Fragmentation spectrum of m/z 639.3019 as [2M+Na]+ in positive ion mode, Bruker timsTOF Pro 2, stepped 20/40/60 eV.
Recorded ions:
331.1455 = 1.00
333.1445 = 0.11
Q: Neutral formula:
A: C16H24N2O2S
Q: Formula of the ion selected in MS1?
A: C32H48N4NaO4S2+
